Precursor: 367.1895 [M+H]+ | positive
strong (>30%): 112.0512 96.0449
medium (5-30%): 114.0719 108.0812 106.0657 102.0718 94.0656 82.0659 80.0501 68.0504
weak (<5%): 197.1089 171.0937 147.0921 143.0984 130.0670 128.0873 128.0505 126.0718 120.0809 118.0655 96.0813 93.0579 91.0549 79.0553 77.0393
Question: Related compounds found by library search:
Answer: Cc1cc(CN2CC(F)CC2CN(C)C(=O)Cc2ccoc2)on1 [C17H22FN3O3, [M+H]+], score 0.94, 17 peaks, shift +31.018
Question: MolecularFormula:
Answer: C16H23FN6O3
Question: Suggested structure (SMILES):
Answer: Cc1cc(CN2CC(F)CC2CN(C)C(=O)Cn2ncn(C)c2=O)on1
Question: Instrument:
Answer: Bruker timsTOF Pro 2
Question: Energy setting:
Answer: 60 eV
Question: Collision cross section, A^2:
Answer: 178.2
